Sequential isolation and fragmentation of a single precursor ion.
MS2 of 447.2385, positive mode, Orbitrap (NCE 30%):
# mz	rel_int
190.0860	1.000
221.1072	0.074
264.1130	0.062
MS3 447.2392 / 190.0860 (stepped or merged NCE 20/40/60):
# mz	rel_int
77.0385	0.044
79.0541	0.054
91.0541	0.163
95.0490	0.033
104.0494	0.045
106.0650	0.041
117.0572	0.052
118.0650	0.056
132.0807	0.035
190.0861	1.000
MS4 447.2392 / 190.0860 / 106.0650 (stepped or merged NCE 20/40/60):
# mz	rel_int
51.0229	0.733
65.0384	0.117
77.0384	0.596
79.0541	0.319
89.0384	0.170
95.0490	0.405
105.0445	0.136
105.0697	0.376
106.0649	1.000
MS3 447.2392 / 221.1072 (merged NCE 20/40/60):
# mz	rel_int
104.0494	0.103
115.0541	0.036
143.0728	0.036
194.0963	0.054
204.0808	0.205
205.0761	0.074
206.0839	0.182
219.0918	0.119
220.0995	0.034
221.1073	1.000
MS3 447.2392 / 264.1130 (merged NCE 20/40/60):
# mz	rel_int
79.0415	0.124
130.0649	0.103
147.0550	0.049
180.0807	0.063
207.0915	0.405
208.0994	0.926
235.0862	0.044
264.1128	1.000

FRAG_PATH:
C26H31N4O3+, minus C15H19N3O gives C11H12NO2+, minus C4H4O2 gives C7H8N+
C26H31N4O3+, minus C11H18N2O3 gives C15H13N2+
C26H31N4O3+, minus C10H17NO2 gives C16H14N3O+
How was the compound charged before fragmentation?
[M+H]+
Which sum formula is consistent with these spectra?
C26H30N4O3
SMILES:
Cc1nc2ccccc2c(=O)n1CC1CCN(C(=O)c2ccc(N3CCOCC3)cc2)CC1
